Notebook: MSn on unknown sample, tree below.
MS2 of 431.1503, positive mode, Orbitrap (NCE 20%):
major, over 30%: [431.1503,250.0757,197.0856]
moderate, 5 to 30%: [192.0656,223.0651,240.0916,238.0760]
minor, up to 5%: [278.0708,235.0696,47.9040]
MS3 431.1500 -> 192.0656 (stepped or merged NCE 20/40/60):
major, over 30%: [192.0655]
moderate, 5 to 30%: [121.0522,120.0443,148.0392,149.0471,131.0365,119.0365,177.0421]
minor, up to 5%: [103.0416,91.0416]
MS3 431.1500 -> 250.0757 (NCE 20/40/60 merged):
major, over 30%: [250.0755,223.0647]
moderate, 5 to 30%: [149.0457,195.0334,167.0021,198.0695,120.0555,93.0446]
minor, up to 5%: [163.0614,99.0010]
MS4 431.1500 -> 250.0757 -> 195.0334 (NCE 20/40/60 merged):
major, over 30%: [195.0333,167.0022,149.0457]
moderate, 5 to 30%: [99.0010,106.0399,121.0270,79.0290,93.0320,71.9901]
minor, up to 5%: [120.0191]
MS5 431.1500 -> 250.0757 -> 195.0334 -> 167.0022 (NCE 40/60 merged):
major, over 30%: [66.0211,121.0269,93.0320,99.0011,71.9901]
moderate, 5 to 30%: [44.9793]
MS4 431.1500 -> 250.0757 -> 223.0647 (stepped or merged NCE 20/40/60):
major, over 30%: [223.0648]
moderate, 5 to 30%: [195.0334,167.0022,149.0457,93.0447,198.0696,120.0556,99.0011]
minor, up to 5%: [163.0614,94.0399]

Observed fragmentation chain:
C19H23N6O4S+ -(C9H13N5OS)-> C10H10NO3+
C19H23N6O4S+ -(C9H11NO3)-> C10H12N5OS+ -(C3H5N)-> C7H7N4OS+ -(C2H4)-> C5H3N4OS+
C19H23N6O4S+ -(C9H11NO3)-> C10H12N5OS+ -(CHN)-> C9H11N4OS+
1. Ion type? [M+H]+
2. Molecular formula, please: C19H22N6O4S
3. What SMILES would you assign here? COc1ccc(NC(=O)Cn2nc3nc(N4CCSCC4)ccn3c2=O)cc1OC
4. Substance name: N-(3,4-DIMETHOXYPHENYL)-2-[3-OXO-7-(THIOMORPHOLIN-4-YL)-2H,3H-[1,2,4]TRIAZOLO[4,3-A]PYRIMIDIN-2-YL]ACETAMIDE
